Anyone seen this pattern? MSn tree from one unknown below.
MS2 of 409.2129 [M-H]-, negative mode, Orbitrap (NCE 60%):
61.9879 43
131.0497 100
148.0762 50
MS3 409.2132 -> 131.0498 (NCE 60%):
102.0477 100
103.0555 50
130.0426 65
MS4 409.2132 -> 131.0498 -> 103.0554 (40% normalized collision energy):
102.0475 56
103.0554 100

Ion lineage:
C24H29N2O4- -(C15H22N2O3)-> C9H7O- -(CO)-> C8H7-
Which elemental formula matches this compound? C24H30N2O4
What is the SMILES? C1COCCC1(CNC(=O)NC1CCc2c(O)cccc21)c1ccc(OCC)cc1
